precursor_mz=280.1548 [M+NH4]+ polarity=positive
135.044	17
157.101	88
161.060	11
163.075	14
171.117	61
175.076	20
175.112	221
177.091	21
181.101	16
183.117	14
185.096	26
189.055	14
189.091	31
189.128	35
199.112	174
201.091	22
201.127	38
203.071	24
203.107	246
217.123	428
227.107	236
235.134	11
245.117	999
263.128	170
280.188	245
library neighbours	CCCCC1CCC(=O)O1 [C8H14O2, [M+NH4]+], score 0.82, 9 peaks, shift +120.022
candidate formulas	C8H18N6O2S (-0.8 ppm), C15H18O4 (+1.8 ppm), C13H20F2OS (+2.6 ppm); 6 CHNOPSFCl formulas within 5 ppm
formula	C15H18O4
fragments	263.128 C15H19O4+; 245.117 C15H17O3+; 227.107 C15H15O2+; 217.123 C14H17O2+; 203.107 C13H15O2+; 199.112 C14H15O+; 175.112 C12H15O+; 157.101 C12H13+
neutral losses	H3N (ammonia from the adduct) to 263.128
class	Terpene lactones
np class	Terpenoids / Sesquiterpenoids / Guaiane sesquiterpenoids
name	Psilostachyin B
smiles	C=C1C(=O)OC2C1CCC(C)=C1CCC(=O)OC12C
main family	Asteraceae
instrument	Orbitrap ID-X
collision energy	20% (normalized)
